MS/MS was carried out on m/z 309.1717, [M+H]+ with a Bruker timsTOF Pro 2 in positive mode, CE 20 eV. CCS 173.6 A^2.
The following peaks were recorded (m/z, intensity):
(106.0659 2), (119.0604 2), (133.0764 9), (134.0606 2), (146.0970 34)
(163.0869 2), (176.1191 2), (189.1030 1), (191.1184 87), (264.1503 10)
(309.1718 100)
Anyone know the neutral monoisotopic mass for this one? 308.1637
Candidate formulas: C18H20N4O (+2.3 ppm), C16H25N2O2P (-3.1 ppm), C8H21FN10S (-3.6 ppm), C18H28S2 (+3.8 ppm), C11H25N4O4P (+10.0 ppm); 25 CHNOPSFCl formulas within 10 ppm
What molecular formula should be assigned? C18H20N4O
Present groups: amide; secondary amine; benzene ring; imidazole
Canonical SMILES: c12ccccc1n(CCCNC(C(N)=O)c1ccccc1)cn2
